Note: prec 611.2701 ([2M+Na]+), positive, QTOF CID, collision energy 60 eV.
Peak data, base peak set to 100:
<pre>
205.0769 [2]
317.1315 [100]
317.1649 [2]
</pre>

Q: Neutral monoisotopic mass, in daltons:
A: 294.1402
Q: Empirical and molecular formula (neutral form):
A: C15H22N2O2S
Q: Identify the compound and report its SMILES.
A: Cc1csc(C2CCCCN2C(=O)CC2CCCO2)n1
Q: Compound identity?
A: 1-[2-(4-methyl-1,3-thiazol-2-yl)piperidin-1-yl]-2-(oxolan-2-yl)ethan-1-one
